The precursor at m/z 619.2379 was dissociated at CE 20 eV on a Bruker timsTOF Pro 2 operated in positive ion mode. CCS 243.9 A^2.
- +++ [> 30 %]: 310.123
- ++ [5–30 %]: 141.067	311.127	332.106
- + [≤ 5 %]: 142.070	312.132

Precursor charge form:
[2M+H]+
Formula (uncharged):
C14H19N3O3S
Can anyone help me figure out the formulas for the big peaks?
141.067 C6H9N2O2+
Deduced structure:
O=C1CNCCN1CC(=O)N1CCOC(c2cccs2)C1
